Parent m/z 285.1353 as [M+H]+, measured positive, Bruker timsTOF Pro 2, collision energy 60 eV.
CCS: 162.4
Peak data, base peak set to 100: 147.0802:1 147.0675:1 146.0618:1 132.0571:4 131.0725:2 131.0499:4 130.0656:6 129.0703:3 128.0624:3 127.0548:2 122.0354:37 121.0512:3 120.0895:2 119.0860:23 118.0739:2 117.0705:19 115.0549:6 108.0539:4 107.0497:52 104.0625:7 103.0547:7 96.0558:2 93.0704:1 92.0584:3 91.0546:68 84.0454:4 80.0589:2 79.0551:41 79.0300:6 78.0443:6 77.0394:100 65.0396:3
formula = C15H16N4O2
smiles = CC1COc2ccccc2CN1C(=O)Nc1cccnn1
name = 3-methyl-N-(pyridazin-3-yl)-2,3,4,5-tetrahydro-1,4-benzoxazepine-4-carboxamide
